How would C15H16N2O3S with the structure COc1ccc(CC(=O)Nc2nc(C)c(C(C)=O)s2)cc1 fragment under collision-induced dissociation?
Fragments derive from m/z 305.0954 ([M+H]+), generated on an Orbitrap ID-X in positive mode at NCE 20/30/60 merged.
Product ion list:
# ABUNDANT (> 30 %)
121.065 [C8H9O+],157.043 [C6H9N2OS+]
# LESS ABUNDANT (5–30 %)
115.032 [C4H7N2S+],305.095 [C15H17N2O3S+]
# LOW ABUNDANCE (≤ 5 %)
73.010
